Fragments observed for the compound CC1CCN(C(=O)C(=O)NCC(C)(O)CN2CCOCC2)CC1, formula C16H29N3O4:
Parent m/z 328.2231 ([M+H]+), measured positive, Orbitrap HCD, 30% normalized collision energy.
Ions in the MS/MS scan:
88.0751   2%, 100.0752   34%, 100.1115   6%, 124.0503   4%, 126.0909   24%, 128.1066   5%, 140.1065   100%, 142.1222   5%, 157.1331   3%, 183.1125   4%, 188.1432   3%, 195.1488   2%, 201.1230   11%, 206.0976   2%, 223.1439   17%, 229.1185   2%, 310.2124   12%, 328.2231   30%
